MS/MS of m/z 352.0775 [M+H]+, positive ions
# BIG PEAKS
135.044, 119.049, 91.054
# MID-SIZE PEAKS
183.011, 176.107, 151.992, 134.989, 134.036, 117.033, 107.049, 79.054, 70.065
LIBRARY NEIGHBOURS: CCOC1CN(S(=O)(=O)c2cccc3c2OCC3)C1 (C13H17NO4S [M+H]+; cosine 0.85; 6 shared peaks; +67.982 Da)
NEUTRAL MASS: 351.0711
CANDIDATE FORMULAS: C8H20ClFN5O3PS (+1.5 ppm), C15H17N3O3S2 (-2.6 ppm), C9H22ClN3O5S2 (+3.7 ppm), C12H19Cl2N5OS (+4.2 ppm), C11H19ClN5O2PS (+4.7 ppm); 55 CHNOPSFCl formulas within 5 ppm
FORMULA: C15H17N3O3S2
FRAGMENTS: 183.011 C8H7O3S+, 134.989 C7H3OS+, 119.049 C8H7O+, 117.033 C8H5O+, 91.054 C7H7+, 70.065 C4H8N+
DIAGNOSTIC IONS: 70.065 = pyrrolinium (proline/pyrrolidine immonium)
SMILES: Cc1ccc(C(=O)Nc2nccs2)cc1S(=O)(=O)N1CCCC1
INSTRUMENT: Orbitrap ID-X
COLLISION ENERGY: NCE 60
